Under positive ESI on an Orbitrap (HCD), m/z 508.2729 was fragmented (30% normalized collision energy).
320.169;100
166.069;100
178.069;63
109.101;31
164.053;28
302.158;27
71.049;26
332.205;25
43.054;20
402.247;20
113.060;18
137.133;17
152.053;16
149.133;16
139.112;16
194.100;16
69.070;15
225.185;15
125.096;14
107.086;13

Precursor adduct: [M+H]+. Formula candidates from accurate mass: C27H41NO6S (+0.3 ppm), C21H44Cl2FN3O5 (+2.8 ppm), C23H40F3N5S2 (-4.1 ppm); 87 CHNOPSFCl formulas within 5 ppm. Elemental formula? C27H41NO6S. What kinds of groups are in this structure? lactone, ketone, alcohol, thiazole, epoxide. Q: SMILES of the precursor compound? CC(=Cc1csc(C)n1)C1CC2OC2(C)CCCC(C)C(O)C(C)C(=O)C(C)(C)C(O)CC(=O)O1. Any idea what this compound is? Epothilone B.
